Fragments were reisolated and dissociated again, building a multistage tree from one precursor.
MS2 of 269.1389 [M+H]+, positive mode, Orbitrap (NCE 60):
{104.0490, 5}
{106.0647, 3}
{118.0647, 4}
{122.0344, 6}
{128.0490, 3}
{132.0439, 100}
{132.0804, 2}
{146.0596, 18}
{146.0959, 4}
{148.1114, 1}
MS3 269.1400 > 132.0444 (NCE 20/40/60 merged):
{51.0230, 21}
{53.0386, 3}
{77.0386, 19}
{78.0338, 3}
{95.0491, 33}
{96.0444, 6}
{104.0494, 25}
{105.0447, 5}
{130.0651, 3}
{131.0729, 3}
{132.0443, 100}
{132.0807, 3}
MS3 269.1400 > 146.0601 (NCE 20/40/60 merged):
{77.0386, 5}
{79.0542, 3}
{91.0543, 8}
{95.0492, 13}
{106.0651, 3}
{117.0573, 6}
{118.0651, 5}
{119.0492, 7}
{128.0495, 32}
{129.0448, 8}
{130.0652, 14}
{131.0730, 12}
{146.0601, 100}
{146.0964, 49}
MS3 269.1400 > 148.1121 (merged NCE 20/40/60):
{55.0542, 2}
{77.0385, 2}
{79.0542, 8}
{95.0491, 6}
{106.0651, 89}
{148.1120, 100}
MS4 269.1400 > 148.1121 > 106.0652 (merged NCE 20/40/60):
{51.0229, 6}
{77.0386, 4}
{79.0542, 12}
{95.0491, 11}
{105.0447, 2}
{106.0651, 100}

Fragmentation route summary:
C15H17N4O+ -(C7H11N3)-> C8H6NO+
C15H17N4O+ -(C6H9N3)-> C9H8NO+
C15H17N4O+ -(C5H3N3O)-> C10H14N+ -(C3H6)-> C7H8N+
Neutral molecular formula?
C15H16N4O
Structure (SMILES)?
O=C(Nc1cccnn1)N1CCCCc2ccccc21
